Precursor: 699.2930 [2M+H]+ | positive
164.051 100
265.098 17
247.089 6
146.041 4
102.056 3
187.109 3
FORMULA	C17H20FN3O4
PRECURSOR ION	C34H41F2N6O8+
SMILES	CC(C)NC(=O)OC1CN(C(=O)C2CC(=O)Nc3cc(F)ccc32)C1
NAME	1-(7-fluoro-2-oxo-1,2,3,4-tetrahydroquinoline-4-carbonyl)azetidin-3-yl N-(propan-2-yl)carbamate
INSTRUMENT	Bruker timsTOF Pro 2
COLLISION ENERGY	60 eV
CCS	270.7
